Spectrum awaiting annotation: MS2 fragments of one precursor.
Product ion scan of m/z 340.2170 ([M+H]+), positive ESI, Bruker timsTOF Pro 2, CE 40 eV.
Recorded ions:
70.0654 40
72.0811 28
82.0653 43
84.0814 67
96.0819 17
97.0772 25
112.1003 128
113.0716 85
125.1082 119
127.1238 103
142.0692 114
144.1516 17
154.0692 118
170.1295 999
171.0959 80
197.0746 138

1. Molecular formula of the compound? C16H29N5OS
2. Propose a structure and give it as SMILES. CCc1nc(CCNC(=O)NCC2CN(C)CCN2C)sc1C
